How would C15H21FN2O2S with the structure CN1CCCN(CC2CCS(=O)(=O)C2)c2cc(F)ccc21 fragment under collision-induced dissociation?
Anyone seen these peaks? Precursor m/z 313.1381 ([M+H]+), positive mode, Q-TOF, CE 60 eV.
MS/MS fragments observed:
strong (>30%): 151.0669
medium (5-30%): 110.0405 148.0560 150.0662 162.0717 165.0826 180.1058
weak (<5%): 137.0513
CCS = 165.8
